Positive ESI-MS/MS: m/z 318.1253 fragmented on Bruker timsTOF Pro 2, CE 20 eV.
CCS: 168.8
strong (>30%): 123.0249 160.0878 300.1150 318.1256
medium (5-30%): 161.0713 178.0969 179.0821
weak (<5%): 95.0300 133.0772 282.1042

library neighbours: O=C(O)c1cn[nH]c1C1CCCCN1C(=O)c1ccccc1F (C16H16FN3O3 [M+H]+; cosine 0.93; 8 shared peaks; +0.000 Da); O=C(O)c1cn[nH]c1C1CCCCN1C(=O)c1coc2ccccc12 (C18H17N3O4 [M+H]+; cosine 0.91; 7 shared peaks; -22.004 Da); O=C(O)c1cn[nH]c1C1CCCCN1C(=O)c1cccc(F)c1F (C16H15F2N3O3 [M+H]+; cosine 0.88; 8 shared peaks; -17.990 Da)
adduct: [M+H]+
neutral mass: 317.1176
formula: C16H16FN3O3
precursor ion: C16H17FN3O3+
fragments: 300.1150 C16H15FN3O2+, 282.1042 C16H13FN3O+, 178.0969 C9H12N3O+, 161.0713 C9H9N2O+, 123.0249 C7H4FO+
groups: carboxylic acid, amide, benzene ring, piperidine, pyrazole, aryl fluoride
smiles: O=C(O)c1cn[nH]c1C1CCCCN1C(=O)c1cccc(F)c1
